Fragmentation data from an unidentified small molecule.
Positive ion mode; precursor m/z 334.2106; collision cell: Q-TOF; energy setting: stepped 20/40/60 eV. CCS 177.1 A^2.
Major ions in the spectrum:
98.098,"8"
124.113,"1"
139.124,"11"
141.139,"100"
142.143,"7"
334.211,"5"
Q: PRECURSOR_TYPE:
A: [M+H]+
Q: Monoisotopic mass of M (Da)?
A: 333.2028
Q: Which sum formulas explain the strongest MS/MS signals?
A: 141.139 C8H17N2+, 139.124 C8H15N2+, 98.098 C6H12N+
Q: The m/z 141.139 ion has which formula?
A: C8H17N2+
Q: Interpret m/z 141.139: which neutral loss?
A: C8H10F3NO
Q: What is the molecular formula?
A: C16H26F3N3O
Q: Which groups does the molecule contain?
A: tertiary amine; urea; piperidine; piperazine; trifluoromethyl
Q: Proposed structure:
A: O=C(NC(C1CCCC1)C(F)(F)F)N1CCN2CCCCC2C1
Q: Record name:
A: N-(1-cyclopentyl-2,2,2-trifluoroethyl)-octahydro-1H-pyrido[1,2-a]pyrazine-2-carboxamide
